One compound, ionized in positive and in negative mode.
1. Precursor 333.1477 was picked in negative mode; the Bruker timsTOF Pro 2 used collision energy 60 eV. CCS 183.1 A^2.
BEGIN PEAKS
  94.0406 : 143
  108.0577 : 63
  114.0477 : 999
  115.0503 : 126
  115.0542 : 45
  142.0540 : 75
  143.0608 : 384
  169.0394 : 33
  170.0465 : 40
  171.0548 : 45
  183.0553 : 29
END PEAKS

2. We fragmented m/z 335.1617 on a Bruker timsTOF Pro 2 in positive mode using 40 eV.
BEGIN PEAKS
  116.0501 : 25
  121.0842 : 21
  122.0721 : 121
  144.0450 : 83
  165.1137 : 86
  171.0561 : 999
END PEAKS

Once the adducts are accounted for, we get 334.1550 from 333.1477 as [M-H]-, 334.1544 from 335.1617 as [M+H]+.
{"formula": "C18H18N6O", "fragments": "from the [M+H]+ precursor, 171.0561 C10H7N2O+; 165.1137 C8H13N4+; 122.0721 C6H8N3+", "smiles": "O=C(c1c[nH]nc1-c1ccccc1)N1CCN(c2cnccn2)CC1"}
